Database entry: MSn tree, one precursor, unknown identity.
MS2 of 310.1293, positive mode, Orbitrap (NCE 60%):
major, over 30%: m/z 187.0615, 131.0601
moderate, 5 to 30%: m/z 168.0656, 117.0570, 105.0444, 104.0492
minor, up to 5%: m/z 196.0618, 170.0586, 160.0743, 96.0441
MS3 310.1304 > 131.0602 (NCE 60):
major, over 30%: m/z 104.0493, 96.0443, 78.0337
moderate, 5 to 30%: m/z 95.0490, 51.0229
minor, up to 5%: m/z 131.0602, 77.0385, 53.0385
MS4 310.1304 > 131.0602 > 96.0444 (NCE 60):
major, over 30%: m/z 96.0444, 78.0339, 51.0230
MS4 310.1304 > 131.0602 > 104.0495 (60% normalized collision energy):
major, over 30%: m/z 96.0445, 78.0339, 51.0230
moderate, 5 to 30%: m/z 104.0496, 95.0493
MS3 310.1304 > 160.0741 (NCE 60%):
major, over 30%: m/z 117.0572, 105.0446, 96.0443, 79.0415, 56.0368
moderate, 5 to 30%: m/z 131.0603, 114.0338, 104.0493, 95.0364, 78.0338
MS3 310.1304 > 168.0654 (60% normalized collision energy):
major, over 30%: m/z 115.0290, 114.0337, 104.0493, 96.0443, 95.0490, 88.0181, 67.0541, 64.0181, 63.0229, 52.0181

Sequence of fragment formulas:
C16H16N5O2+ -(C8H9N3O2)-> C8H7N2+ -(CHN)-> C7H6N+
C16H16N5O2+ -(C8H8NO2)-> C8H8N4+
Which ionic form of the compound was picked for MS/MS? [M+H]+
Elemental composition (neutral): C16H15N5O2
Write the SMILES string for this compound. O=C(Nc1cn[nH]c1-c1ccccn1)c1noc2c1CCCC2
